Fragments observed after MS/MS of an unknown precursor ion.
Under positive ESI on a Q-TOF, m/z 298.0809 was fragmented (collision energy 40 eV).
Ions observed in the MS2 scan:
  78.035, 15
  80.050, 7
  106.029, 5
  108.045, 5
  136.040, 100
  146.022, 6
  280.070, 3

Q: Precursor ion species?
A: [M+H]+
Q: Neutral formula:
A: C13H10F3N3O2
Q: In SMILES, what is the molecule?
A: C(=O)(Nc1cc(C(F)(F)F)ccn1)c1cccnc1OC
Q: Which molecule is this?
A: 2-methoxy-N-[4-(trifluoromethyl)pyridin-2-yl]pyridine-3-carboxamide
